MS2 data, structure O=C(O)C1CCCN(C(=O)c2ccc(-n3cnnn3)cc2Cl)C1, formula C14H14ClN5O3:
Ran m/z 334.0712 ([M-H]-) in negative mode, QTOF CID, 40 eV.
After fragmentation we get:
LOW: [65.014,150.000,170.034,179.015,260.059]
MID: [128.072,164.014,262.075]
HIGH: [115.030,151.007]
